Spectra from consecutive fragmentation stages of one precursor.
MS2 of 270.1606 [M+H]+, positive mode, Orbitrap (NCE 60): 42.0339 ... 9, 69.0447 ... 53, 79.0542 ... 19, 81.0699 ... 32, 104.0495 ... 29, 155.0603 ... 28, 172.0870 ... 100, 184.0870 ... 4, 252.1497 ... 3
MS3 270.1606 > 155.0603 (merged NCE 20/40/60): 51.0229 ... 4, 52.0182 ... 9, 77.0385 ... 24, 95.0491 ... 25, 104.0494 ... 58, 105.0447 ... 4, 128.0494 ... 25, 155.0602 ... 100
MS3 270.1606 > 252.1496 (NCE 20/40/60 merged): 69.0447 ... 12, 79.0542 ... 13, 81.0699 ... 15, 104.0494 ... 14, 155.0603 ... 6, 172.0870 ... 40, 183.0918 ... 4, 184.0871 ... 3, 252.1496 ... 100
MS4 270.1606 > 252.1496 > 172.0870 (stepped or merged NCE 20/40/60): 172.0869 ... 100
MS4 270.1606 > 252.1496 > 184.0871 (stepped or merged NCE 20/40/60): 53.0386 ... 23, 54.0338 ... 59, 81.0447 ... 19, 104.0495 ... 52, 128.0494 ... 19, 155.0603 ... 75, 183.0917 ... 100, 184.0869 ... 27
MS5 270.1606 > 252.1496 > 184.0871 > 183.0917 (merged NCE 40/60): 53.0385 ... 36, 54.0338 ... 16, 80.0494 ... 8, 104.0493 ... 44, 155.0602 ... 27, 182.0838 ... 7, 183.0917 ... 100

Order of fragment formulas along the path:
C16H20N3O+ -(C6H13NO)-> C10H7N2+
C16H20N3O+ -(H2O)-> C16H18N3+ -(C6H8)-> C10H10N3+
C16H20N3O+ -(H2O)-> C16H18N3+ -(C5H8)-> C11H10N3+
Proposed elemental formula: C16H19N3O
Predicted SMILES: OC1CCCCC1Nc1ccnc(-c2ccccc2)n1
What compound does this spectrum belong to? (1S,2S)-2-[(2-phenylpyrimidin-4-yl)amino]cyclohexan-1-ol
